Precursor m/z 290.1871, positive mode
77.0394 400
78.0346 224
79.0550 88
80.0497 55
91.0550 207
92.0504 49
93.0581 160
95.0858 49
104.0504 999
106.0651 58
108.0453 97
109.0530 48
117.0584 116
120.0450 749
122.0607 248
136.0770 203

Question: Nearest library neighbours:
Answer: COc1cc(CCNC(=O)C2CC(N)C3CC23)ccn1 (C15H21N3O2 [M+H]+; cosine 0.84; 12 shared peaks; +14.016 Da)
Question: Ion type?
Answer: [M+H]+
Question: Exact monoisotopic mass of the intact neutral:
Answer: 289.1790
Question: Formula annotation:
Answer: C16H23N3O2
Question: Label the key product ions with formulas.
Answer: 136.0770 C8H10NO+; 122.0607 C7H8NO+; 120.0450 C7H6NO+; 104.0504 C7H6N+; 93.0581 C6H7N+; 91.0550 C7H7+; 78.0346 C5H4N+; 77.0394 C6H5+
Question: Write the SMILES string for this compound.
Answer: COc1ncccc1CCNC(=O)N1CC(CC2CC2)C1
Question: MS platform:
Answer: Bruker timsTOF Pro 2
Question: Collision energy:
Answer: 60 eV
Question: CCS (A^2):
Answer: 172.4
